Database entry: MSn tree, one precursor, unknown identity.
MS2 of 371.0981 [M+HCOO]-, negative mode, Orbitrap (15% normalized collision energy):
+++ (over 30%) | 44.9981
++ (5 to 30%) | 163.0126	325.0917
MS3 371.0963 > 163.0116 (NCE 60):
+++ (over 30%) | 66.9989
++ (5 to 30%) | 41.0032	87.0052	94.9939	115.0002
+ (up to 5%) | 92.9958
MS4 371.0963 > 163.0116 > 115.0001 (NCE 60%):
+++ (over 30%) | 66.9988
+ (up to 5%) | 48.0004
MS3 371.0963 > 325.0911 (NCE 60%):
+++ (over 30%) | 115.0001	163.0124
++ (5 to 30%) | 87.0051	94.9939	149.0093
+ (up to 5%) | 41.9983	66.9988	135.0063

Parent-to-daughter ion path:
C15H14F3N4O4- -(CH2O2)-> C14H12F3N4O2-
1. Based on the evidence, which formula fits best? C14H13F3N4O2
2. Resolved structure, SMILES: O=C(Cc1cccnc1)NCCn1nc(C(F)(F)F)ccc1=O
